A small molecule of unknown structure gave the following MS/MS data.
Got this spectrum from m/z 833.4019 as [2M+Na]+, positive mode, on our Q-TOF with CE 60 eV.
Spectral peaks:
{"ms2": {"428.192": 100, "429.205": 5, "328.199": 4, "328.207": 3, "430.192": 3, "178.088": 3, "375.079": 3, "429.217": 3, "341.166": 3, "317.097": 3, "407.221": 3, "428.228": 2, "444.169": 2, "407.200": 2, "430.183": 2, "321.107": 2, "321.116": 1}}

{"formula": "C24H27N3O3", "smiles": "COc1ccc(C(=O)N2CCOCC2c2c(C)nn(C)c2C)cc1-c1ccccc1"}
